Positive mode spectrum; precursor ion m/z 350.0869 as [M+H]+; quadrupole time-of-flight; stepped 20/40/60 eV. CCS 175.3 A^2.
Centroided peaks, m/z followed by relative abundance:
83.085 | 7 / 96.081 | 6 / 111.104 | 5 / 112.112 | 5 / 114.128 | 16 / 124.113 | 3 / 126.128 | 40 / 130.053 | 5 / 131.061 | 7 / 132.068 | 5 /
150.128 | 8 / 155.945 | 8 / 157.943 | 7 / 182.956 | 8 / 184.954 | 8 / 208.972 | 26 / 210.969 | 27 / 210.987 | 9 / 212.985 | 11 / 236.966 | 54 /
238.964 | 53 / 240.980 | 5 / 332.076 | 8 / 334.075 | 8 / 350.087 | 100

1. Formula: C16H20BrN3O
2. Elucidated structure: CC1CC(C)CN(Cc2cc(=O)n3cc(Br)ccc3n2)C1
